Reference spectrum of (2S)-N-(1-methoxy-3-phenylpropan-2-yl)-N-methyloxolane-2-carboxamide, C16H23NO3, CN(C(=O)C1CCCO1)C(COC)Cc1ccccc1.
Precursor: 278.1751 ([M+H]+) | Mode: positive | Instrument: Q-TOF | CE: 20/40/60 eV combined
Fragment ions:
Intense [30-100%]: m/z 91.055 [C7H7+]; 117.070 [C9H9+]; 180.139 [C11H18NO+]; 246.149 [C15H20NO2+]
Moderate [5-30%]: m/z 115.055 [C9H7+]; 130.087 [C6H12NO2+]; 148.113 [C10H14N+]; 176.107 [C11H14NO+]; 278.176 [C16H24NO3+]
Faint [0-5%]: m/z 71.050 [C4H7O+]
Collision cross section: 159.7
